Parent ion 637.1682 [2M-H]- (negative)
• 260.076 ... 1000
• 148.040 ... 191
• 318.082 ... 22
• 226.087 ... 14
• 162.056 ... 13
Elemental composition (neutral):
C16H17NO4S
Note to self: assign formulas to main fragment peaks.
260.076 C14H14NO2S-, 148.040 C8H6NO2-
IHD?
9
Identify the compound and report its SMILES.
N(Cc1cccc(OCC(=O)O)c1)C(=O)C(C)c1cccs1
Instrument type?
Bruker timsTOF Pro 2
CE:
60 eV
Collision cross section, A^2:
237.5
